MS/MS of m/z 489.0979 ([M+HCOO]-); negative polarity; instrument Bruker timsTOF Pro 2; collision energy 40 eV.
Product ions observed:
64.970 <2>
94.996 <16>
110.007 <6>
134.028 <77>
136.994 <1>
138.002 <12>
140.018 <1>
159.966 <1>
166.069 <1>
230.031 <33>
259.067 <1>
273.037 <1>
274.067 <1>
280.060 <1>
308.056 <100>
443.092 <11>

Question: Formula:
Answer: C19H22F2N2O4S2
Question: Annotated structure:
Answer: O=C(Cc1ccc(S(=O)(=O)N2CCCC2)s1)NCCc1ccc(OC(F)F)cc1
